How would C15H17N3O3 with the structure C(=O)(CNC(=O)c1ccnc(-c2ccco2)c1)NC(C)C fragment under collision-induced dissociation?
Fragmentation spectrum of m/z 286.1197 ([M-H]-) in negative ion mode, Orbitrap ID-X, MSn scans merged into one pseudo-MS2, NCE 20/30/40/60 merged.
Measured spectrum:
**Less abundant** 113.0721 [C5H9N2O-] / 116.0507 [C8H6N-] / 126.0350 [C9H4N-] / 154.0537 [C10H6N2-] / 201.0670 [C11H9N2O2-] / 286.1195 [C15H16N3O3-]
**Abundant** 41.0031 [C2HO-] / 41.9984 [CNO-] / 141.0669 [C6H9N2O2-] / 144.0455 [C9H6NO-] / 183.0564 [C11H7N2O-] / 227.0462 [C12H7N2O3-]
